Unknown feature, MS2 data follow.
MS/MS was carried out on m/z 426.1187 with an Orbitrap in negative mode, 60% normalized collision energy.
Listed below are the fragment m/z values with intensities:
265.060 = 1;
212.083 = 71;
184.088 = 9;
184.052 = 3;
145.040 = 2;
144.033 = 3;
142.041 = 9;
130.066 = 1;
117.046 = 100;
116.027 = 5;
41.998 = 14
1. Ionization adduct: [M-H]-
2. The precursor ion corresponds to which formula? C21H15F3N5O2-
3. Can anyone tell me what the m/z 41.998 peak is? CNO-
4. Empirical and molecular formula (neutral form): C21H16F3N5O2
5. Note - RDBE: 15
6. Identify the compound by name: 3-(2-{3-[3-(TRIFLUOROMETHYL)PHENYL]-1,2,4-OXADIAZOL-5-YL}PYRROLIDINE-1-CARBONYL)-1H-INDAZOLE
7. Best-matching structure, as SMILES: O=C(c1n[nH]c2ccccc12)N1CCCC1c1nc(-c2cccc(C(F)(F)F)c2)no1
